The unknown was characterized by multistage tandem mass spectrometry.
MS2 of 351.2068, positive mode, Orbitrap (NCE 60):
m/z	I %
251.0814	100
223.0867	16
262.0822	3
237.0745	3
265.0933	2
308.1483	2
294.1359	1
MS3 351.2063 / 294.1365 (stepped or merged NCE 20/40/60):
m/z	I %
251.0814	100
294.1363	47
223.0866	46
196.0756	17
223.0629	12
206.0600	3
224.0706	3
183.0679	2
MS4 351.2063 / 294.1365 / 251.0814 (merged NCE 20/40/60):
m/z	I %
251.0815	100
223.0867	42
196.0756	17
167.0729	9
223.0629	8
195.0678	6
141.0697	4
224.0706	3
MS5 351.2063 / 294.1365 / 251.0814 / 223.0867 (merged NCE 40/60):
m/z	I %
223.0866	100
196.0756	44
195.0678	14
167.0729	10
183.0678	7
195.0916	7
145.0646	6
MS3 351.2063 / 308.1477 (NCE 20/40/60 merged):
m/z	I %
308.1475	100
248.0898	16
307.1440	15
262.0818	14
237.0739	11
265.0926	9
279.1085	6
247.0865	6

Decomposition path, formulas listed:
C22H27N2O2+, minus C4H9 gives C18H18N2O2+, minus C3H7 gives C15H11N2O2+, minus CO gives C14H11N2O+
Q: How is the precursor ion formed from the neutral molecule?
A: [M+H]+
Q: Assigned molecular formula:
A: C22H26N2O2
Q: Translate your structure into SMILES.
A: CCCCNc1ccc(NCCCC)c2c1C(=O)c1ccccc1C2=O
Q: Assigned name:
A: Solvent blue 35
